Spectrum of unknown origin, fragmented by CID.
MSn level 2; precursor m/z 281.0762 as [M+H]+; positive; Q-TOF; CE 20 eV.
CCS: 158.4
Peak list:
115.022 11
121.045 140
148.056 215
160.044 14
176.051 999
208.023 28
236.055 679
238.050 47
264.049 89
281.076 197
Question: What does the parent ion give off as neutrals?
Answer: H3N (ammonia) to 264.049, CH3NO (formamide (or NH3 + CO)) to 236.055
Question: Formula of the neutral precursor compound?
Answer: C13H13FN2O2S
Question: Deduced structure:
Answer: CC(SCc1coc(-c2ccc(F)cc2)n1)C(N)=O
